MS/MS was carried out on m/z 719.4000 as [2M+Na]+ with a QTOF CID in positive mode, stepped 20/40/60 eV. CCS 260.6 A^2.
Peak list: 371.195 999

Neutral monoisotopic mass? 348.2049
Molecular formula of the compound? C19H28N2O4
Give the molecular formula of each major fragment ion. 371.195 C19H28N2NaO4+
Compute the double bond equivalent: 7
